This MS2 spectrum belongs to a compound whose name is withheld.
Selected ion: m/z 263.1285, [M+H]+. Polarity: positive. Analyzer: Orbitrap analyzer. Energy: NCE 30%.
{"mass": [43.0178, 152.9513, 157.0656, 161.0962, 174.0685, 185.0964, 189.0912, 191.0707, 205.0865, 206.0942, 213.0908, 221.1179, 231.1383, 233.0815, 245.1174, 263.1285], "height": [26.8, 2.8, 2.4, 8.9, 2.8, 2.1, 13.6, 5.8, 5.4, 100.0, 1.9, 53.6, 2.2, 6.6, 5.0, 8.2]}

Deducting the [M+H]+ adduct from the precursor gives 263.1285 - 1.0073 = 262.1212 Da.
7 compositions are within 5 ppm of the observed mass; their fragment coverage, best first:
C15H18O4 +2.7 ppm, 98%
C13H20F2OS +3.6 ppm, 85%
C8H18N6O2S +0.1 ppm, 40%
m/z 189.0912 cannot arise from C13H20F2OS, but from C15H18O4 it is readily C12H13O2+.
The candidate C15H18O4 wins on explained fragment intensity; error +2.7 ppm, RDBE 7.
Top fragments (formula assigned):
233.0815 C13H13O4+, loss of C2H6
221.1179 C13H17O3+, loss of C2H2O
206.0942 C12H14O3+, loss of C3H5O
191.0707 C11H11O3+, loss of C4H8O
189.0912 C12H13O2+, loss of C3H6O2
161.0962 C11H13O+, loss of C4H6O3
43.0178 C2H3O+, loss of C13H16O3
Fragment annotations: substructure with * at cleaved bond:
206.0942 *OC1CC(C)C2=CC(=O)C(O)C2(C)CC1*
npclassifier: Terpenoids / Sesquiterpenoids / Eudesmane sesquiterpenoids
Which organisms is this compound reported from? Parthenium tomentosum
On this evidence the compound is 1-Dehydroperuvinine (C15H18O4), SMILES C=C1C(=O)OC2CC(C)C3=CC(=O)C(O)C3(C)CC12.
